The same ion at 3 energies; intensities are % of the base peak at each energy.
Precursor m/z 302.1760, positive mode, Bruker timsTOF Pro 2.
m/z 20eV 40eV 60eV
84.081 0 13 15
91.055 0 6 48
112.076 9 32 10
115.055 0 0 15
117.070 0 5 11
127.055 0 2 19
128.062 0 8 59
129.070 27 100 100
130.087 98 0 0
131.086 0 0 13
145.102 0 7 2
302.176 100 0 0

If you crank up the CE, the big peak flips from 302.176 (C18H24NO3+) to 129.070 (C10H9+).
Precursor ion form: [M+H]+. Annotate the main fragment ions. 131.086 C10H11+, 130.087 C6H12NO2+, 129.070 C10H9+, 128.062 C10H8+, 127.055 C10H7+, 117.070 C9H9+, 115.055 C9H7+, 112.076 C6H10NO+. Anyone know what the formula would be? C18H23NO3. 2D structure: O=C(O)C1CCN(C(=O)CC2CCc3ccccc3C2)CC1.
